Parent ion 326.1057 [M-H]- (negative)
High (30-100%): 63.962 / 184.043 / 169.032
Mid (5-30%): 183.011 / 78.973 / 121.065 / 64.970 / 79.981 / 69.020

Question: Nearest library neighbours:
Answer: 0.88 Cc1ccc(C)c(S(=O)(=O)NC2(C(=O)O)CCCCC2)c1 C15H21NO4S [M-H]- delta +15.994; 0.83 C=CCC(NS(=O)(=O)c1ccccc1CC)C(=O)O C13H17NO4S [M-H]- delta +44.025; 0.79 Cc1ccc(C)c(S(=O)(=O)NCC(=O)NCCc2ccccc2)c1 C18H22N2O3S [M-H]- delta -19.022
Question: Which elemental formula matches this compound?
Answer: C15H21NO5S
Question: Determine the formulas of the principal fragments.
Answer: 184.043 C8H10NO2S-, 169.032 C8H9O2S-, 79.981 H2NO2S-, 78.973 HNO2S-, 64.970 HO2S-, 63.962 O2S-
Question: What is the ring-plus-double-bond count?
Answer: 6
Question: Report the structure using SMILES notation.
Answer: CCc1ccccc1S(=O)(=O)NC(CC1CCOC1)C(=O)O
Question: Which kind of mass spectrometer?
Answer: Orbitrap ID-X
Question: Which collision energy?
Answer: NCE 60
